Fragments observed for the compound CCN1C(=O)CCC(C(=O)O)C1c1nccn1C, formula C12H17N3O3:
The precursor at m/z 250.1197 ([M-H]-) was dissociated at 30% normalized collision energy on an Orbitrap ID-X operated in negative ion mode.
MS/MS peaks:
57.0343 3
80.0376 3
81.0455 16
119.0612 7
120.0691 4
123.0561 3
135.0925 100
149.0717 3
178.0981 3
206.1292 18
250.1189 20
